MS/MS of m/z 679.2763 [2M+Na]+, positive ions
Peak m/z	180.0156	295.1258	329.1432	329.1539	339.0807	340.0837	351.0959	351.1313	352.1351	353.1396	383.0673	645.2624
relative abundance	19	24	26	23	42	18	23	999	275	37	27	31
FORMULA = C18H20N2O4
FRAGMENTS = 351.1313 C18H20N2NaO4+
NAME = 1-[2-(3,5-dimethyl-1,2-oxazol-4-yl)propanoyl]-1,2,3,4-tetrahydroquinoline-4-carboxylic acid
SMILES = Cc1noc(C)c1C(C)C(=O)N1CCC(C(=O)O)c2ccccc21
INSTRUMENT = Bruker timsTOF Pro 2
COLLISION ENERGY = stepped 20/40/60 eV
CCS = 233.3
